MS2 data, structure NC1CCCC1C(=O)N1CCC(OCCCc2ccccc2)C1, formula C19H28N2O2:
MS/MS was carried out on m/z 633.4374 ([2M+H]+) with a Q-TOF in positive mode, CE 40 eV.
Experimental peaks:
206.1553:13[C13H20NO+] 300.1964:2[C19H26NO2+] 317.2218:100[C19H29N2O2+]
Ion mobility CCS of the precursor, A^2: 257.6
